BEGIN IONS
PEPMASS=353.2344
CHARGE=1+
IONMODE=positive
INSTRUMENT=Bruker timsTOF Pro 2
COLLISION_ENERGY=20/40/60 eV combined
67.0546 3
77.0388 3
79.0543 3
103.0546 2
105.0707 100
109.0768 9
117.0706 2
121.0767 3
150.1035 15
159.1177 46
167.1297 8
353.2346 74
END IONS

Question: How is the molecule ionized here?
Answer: [M+H]+
Question: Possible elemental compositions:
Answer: C21H28N4O (+2.3 ppm), C14H25FN10 (+6.7 ppm), C18H38ClO2P (-7.6 ppm); 26 CHNOPSFCl formulas within 10 ppm
Question: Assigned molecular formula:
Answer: C21H28N4O
Question: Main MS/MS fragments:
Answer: 159.1177 C12H15+; 150.1035 C8H12N3+; 105.0707 C8H9+
Question: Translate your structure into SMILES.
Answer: Cc1ccccc1C1(C(=O)N2CC(N)C(c3cn(C)cn3)C2)CCCC1
